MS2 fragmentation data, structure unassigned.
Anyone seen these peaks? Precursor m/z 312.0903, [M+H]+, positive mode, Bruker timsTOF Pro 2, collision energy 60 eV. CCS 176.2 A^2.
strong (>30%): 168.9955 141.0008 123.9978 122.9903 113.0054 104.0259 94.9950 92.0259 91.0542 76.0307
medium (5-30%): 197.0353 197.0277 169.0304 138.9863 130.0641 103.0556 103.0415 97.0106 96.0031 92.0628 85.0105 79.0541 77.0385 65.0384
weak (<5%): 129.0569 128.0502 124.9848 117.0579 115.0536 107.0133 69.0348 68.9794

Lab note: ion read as [M+H]+, so M = 312.0903 - 1.0073 = 311.0830 Da.
54 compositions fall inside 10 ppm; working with C14H17NO5S (+0.9 ppm; RDBE 7).
Explained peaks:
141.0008 C6H5O2S+, loss of C8H13NO3
123.9978 C6H4OS+, loss of C8H14NO4
122.9903 C6H3OS+, loss of C8H15NO4
113.0054 C5H5OS+, loss of C9H13NO4
104.0259 C7H4O+, loss of C7H14NO4S
94.9950 C5H3S+, loss of C9H15NO5
76.0307 C6H4+, loss of C8H14NO5S
Substructure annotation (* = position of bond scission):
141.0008 *c1cccc(S(*)(=O)=O)c1
104.0259 *C(=O)c1cccc(*)c1
76.0307 *c1cccc(*)c1
Match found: C14H17NO5S / CCS(=O)(=O)c1cccc(C(=O)NC2CC(C(=O)O)C2)c1
